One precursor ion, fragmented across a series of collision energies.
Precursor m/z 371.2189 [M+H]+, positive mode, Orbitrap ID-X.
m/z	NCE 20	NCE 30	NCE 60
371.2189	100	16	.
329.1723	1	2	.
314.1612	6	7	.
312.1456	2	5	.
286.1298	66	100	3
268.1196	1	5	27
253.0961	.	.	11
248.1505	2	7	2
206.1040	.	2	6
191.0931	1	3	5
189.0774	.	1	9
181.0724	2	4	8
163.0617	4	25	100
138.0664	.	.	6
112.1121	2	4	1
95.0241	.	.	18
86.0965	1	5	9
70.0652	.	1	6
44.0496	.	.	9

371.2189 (C19H27N6O2+) is most intense at low collision energy but is overtaken by 163.0617 (C7H7N4O+) at high collision energy.
formula	C19H26N6O2
smiles	COc1ccc(NC(=O)c2cnc(N3CCN(C(C)C)CC3)nc2N)cc1
